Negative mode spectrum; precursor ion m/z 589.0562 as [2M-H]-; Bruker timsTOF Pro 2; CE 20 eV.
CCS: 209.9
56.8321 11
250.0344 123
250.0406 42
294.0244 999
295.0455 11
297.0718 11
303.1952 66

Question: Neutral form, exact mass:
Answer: 295.0326
Question: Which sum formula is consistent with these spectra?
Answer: C10H11F2NO5S
